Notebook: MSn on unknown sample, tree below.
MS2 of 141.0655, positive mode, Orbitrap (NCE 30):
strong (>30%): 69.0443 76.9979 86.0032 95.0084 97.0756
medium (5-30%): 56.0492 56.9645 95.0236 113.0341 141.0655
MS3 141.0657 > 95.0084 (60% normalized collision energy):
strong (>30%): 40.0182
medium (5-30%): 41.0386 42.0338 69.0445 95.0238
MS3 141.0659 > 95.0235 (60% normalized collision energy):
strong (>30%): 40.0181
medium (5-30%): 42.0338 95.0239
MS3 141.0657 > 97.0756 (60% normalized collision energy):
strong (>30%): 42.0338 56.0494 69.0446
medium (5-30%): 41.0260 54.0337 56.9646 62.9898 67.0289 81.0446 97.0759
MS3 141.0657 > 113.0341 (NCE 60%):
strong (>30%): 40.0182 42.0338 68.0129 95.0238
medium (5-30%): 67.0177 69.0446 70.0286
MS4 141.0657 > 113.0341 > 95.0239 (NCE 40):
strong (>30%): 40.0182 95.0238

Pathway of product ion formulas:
C6H9N2O2+ -(C2H6O)-> C4H3N2O+
C6H9N2O2+ -(CO2)-> C5H9N2+
C6H9N2O2+ -(C2H4)-> C4H5N2O2+ -(H2O)-> C4H3N2O+
What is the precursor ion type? [M+H]+
Formula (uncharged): C6H8N2O2
Connectivity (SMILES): CCn1cc(C(=O)O)cn1
